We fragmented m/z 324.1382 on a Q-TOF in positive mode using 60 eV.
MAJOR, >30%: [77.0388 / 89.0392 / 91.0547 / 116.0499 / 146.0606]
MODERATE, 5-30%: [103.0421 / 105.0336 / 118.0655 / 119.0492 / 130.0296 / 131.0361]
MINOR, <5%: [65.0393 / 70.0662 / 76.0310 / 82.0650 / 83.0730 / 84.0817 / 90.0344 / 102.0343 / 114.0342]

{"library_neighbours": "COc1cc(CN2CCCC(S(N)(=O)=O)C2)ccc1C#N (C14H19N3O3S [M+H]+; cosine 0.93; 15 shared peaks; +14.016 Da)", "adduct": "[M+H]+", "candidate_formulas": "C15H21N3O3S (+1.7 ppm), C11H21N3O8 (-6.0 ppm), C16H22NO4P (+7.1 ppm), C15H18FN3O4 (+8.6 ppm), C11H23ClN5O2P (+9.7 ppm); 41 CHNOPSFCl formulas within 10 ppm", "formula": "C15H21N3O3S", "name": "1-[(4-cyano-3-methoxyphenyl)methyl]-N-methylpiperidine-3-sulfonamide", "smiles": "CNS(=O)(=O)C1CCCN(Cc2ccc(C#N)c(OC)c2)C1"}
